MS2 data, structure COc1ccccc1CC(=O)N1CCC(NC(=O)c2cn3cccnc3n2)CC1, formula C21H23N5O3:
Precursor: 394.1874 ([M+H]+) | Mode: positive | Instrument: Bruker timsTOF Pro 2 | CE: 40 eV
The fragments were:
77.038|4 <C6H5+>
82.066|2 <C5H8N+>
84.081|30 <C5H10N+>
91.055|26 <C7H7+>
93.067|3
93.072|8
121.065|73 <C8H9O+>
145.053|2
146.035|66 <C7H4N3O+>
163.061|100 <C7H7N4O+>
175.061|25 <C8H7N4O+>
229.108|35 <C12H13N4O+>
230.117|2 <C14H16NO2+>
246.136|75 <C12H16N5O+>
394.187|3 <C21H24N5O3+>
